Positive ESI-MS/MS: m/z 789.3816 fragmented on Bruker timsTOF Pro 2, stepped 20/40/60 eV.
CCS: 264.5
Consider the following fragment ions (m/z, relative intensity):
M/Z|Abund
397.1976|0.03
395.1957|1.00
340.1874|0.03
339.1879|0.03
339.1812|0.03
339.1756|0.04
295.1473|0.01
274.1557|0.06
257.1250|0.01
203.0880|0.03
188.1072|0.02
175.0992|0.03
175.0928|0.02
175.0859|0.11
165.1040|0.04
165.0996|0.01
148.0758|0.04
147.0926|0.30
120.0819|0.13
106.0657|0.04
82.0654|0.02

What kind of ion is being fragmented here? [2M+H]+
From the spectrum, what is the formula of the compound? C19H22N8O2
Proposed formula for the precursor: C38H45N16O4+
Annotated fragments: 175.0859 C10H11N2O+, 165.1040 C9H13N2O+, 148.0758 C9H10NO+, 147.0926 C9H11N2+, 120.0819 C8H10N+, 106.0657 C7H8N+
Candidate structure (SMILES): NC(=O)CCN(C(=O)C1CCN(c2ccc3nnnn3n2)CC1)c1ccccc1
